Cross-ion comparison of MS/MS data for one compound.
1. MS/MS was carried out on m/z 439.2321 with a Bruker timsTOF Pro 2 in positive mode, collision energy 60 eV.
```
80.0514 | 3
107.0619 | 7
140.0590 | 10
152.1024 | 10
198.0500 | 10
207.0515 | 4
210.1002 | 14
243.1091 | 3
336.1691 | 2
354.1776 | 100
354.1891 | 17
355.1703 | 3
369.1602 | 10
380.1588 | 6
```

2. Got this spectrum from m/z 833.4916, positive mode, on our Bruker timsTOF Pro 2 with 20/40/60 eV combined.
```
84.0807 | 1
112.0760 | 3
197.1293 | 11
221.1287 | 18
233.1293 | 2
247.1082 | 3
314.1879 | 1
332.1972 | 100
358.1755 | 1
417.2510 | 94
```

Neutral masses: 416.2429 from 439.2321 as [M+Na]+; 416.2422 from 833.4916 as [2M+H]+.
{"formula": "C22H32N4O4", "fragments": "from the [2M+H]+ precursor, 332.1972 C18H26N3O3+, 221.1287 C12H17N2O2+, 197.1293 C10H17N2O2+", "smiles": "CC(C)NC(=O)N1CCCC(C(=O)Nc2cccc(OCC(=O)N3CCCC3)c2)C1"}
